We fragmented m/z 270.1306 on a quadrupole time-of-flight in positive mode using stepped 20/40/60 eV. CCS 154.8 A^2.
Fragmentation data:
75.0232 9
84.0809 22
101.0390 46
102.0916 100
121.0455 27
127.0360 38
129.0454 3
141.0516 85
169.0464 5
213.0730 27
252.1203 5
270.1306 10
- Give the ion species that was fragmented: [M+H]+
- What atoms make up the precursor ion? C14H18F2NO2+
- Single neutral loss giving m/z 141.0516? C6H11NO2
- Which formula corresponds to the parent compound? C14H17F2NO2
- What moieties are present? amide, alcohol, benzene ring, aryl fluoride
- In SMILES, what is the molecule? O=C(CCc1c(F)cccc1F)N(CCO)C1CC1
